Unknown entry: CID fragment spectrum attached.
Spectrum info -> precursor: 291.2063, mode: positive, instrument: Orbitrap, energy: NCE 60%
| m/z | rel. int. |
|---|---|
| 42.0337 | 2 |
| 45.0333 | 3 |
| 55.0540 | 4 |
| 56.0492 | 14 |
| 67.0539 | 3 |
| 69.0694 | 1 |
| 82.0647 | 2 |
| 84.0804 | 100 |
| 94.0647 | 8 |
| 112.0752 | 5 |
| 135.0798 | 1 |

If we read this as [M+H]+, the neutral should be 291.2063 - 1.0073 = 290.1990 Da.
Got 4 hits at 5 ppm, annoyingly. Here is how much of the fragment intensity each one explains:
C17H26N2O2 -1.4 ppm, 100%
C10H26N8S -3.8 ppm, 93%
C10H23FN8O +3.9 ppm, 99%
Tie-break: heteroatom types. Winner C17H26N2O2 (-1.4 ppm, RDBE 6); runner-up C10H23FN8O needs more element kinds.
Annotated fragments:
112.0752 C6H10NO+, loss of C11H17NO
94.0647 C6H8N+, loss of C11H19NO2
84.0804 C5H10N+, loss of C12H17NO2; tetrahydropyridinium (piperidine type)
67.0539 C5H7+, loss of C12H20N2O2
56.0492 C3H6N+, loss of C14H21NO2
55.0540 C4H7+, loss of C13H20N2O2
Confirmed: CCC(C)C(O)C(=O)N1CCCC(Nc2ccccc2)C1 (C17H26N2O2).
